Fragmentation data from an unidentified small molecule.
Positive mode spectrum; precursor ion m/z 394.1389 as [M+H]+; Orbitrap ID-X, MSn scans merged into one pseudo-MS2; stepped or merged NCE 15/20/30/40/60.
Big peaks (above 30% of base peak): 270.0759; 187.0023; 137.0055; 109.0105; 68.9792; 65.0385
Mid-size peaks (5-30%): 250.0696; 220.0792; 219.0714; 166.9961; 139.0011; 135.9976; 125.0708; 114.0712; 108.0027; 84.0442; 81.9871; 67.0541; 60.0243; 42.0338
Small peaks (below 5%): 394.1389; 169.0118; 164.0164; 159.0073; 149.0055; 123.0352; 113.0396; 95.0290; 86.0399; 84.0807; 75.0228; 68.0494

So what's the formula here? C19H21F2N3O2S
Give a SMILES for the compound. Cc1cc(OC2CCCN(C(=O)c3ccccc3SC(F)F)C2)nc(C)n1
